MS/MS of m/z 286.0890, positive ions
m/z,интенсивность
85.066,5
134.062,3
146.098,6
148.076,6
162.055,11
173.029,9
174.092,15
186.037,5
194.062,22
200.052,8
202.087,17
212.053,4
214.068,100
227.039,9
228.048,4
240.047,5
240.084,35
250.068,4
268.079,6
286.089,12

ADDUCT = [M+H]+
FORMULA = C13H13F2NO4
FRAGMENTS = 240.084 C12H12F2NO2+, 227.039 C10H7F2NO3+, 214.068 C10H10F2NO2+, 173.029 C7H5F2NO2+, 162.055 C9H8NO2+
GROUPS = amide; benzene ring
SMILES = O1c2ccc(NC(=O)C(C)OCC=C)cc2OC1(F)F
INSTRUMENT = Bruker timsTOF Pro 2
COLLISION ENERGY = 20 eV
CCS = 163.0
